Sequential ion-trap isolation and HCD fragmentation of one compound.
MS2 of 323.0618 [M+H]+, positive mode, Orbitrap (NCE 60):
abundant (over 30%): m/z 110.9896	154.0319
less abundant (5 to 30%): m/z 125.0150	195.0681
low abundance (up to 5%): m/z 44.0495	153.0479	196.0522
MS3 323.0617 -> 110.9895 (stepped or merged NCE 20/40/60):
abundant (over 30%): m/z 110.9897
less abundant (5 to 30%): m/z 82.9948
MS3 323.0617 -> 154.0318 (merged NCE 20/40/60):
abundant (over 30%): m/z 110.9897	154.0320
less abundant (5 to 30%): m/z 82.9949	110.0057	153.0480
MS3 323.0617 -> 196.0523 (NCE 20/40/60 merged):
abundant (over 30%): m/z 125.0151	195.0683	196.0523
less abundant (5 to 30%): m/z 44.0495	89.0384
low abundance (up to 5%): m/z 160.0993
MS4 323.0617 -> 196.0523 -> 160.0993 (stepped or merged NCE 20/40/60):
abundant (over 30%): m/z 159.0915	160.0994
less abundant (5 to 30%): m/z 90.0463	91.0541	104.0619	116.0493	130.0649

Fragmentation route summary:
C15H16ClN2O2S+ -(C10H13ClN2O)-> C5H3OS+
C15H16ClN2O2S+ -(C8H8ClNO)-> C7H8NOS+
C15H16ClN2O2S+ -(C5H5NOS)-> C10H11ClNO+
Q: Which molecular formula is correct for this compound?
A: C15H15ClN2O2S
Q: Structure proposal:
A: O=C(Cc1ccc(Cl)cc1)NCCNC(=O)c1cccs1
